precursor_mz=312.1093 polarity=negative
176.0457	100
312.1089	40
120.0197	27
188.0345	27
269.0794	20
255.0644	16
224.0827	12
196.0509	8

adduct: [M-H]-
neutral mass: 313.1175
candidate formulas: C9H16N9O2P (+0.4 ppm), C12H19ClF3N3O (-1.0 ppm), C12H21F2NO4S (+2.0 ppm), C13H17F2N5S (-2.2 ppm), C15H15N5O3 (-2.9 ppm); 18 CHNOPSFCl formulas within 5 ppm
formula: C15H15N5O3
smiles: CCn1nnc2c(=O)n(CC(=O)c3ccc(OC)cc3)cnc21
instrument: Orbitrap ID-X
collision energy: NCE 30
